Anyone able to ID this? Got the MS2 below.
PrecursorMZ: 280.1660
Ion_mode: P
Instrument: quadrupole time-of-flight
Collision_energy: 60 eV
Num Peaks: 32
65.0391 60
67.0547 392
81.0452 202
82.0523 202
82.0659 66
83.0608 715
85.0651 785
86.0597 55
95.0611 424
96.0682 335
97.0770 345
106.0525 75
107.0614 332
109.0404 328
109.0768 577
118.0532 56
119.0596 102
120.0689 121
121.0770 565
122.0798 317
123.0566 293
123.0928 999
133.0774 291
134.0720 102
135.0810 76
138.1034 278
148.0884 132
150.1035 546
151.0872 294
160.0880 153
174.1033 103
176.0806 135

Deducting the [M+H]+ adduct from the precursor gives 280.1660 - 1.0073 = 279.1587 Da.
Of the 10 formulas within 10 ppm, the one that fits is C14H21N3O3 (+1.5 ppm, RDBE 6).
Assign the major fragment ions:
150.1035 C8H12N3+, loss of C6H10O3
123.0928 C7H11N2+, loss of C7H11NO3
121.0770 C7H9N2+, loss of C7H13NO3
109.0768 C6H9N2+, loss of C8H13NO3
97.0770 C5H9N2+, loss of C9H13NO3
95.0611 C5H7N2+, loss of C9H15NO3
85.0651 C5H9O+, loss of C9H13N3O2
83.0608 C4H7N2+, loss of C10H15NO3
67.0547 C5H7+, loss of C9H15N3O3
Interpreted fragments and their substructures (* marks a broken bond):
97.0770 *C(*)c1nccn1C
95.0611 *C(*)c1nccn1C
85.0651 *C1CCCCO1
83.0608 *c1nccn1C
Solution: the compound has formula C14H21N3O3 and SMILES C1CCCC(C(=O)NC2CCOC2c2nccn2C)O1.
